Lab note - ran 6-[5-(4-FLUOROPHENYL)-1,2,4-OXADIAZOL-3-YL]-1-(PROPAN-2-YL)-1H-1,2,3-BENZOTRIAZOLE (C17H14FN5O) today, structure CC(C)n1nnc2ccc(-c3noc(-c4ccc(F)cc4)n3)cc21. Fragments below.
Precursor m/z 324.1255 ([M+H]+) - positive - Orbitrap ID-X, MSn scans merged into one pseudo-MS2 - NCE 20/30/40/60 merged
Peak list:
51.0229	25
75.0228	109
76.0306	54
78.0337	45
103.0415	80
113.0397	50
116.0368	22
123.0240	331
123.0351	98
133.0395	26
145.0508	32
161.0457	459
282.0786	999
324.1254	344
